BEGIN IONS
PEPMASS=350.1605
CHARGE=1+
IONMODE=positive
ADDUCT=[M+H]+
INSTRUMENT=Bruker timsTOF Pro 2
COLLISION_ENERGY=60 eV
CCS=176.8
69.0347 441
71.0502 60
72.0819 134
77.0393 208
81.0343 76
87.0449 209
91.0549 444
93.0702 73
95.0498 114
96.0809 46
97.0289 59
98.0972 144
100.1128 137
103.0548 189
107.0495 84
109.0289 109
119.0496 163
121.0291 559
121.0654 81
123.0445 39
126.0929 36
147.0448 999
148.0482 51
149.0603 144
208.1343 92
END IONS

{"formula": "C18H23NO6", "groups": "carboxylic acid, amide, benzene ring", "smiles": "CCCN(CC1COc2ccccc2O1)C(=O)C1CCC(C(=O)O)O1"}
